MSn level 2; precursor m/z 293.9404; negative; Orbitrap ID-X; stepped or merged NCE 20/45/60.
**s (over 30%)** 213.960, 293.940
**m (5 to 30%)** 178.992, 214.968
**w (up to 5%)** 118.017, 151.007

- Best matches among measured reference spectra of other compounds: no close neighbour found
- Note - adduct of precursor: [M-H]-
- Neutral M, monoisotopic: 294.9488
- Formula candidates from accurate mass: C7HCl2F2N5O2 (+0.5 ppm), C9H7Cl2NO4S (+1.3 ppm), C8H7ClNO5PS (+1.9 ppm), C7H6ClN3O4S2 (-3.9 ppm); 16 CHNOPSFCl formulas within 5 ppm
- Which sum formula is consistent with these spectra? C7H6ClN3O4S2
- Give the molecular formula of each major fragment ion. 214.968 C7H4ClN2O2S-; 213.960 C7H3ClN2O2S-; 178.992 C7H3N2O2S-
- Superclass/class: Benzothiadiazines
- Putative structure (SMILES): NS(=O)(=O)c1cc2c(cc1Cl)NC=NS2(=O)=O
- Title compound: chlorothiazide
